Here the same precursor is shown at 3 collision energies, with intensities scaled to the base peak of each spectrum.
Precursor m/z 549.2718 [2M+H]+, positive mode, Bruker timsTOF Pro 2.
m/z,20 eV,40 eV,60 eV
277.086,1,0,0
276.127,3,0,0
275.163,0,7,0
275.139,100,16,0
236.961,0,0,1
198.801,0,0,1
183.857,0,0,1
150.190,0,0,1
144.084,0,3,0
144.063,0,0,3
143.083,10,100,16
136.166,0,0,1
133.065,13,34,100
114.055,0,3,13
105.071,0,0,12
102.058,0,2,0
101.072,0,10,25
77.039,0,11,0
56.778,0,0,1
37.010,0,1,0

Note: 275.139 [C15H19N2O3+] is the top peak at low CE, replaced by 133.065 [C9H9O+] once the energy is high.
1. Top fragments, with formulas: 275.139 C15H19N2O3+, 143.083 C6H11N2O2+, 133.065 C9H9O+, 114.055 C5H8NO2+, 105.071 C8H9+, 101.072 C4H9N2O+, 77.039 C6H5+
2. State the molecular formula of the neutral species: C15H18N2O3
3. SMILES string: CC(=O)N1CC(C(=O)NC2CCc3c(O)cccc32)C1
